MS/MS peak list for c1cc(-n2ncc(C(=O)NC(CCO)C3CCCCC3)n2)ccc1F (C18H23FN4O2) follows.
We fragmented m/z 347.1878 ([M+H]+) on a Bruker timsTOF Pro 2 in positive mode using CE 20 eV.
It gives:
81.0700 | 12 "C6H9+"; 95.0859 | 3 "C7H11+"; 123.1172 | 14 "C9H15+"; 141.1279 | 4 "C9H17O+"; 190.0416 | 38 "C9H5FN3O+"; 207.0681 | 100 "C9H8FN4O+"; 301.1464 | 3 "C16H18FN4O+"; 329.1779 | 33 "C18H22FN4O+"; 347.1886 | 53 "C18H24FN4O2+"
Ion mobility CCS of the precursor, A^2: 186.6
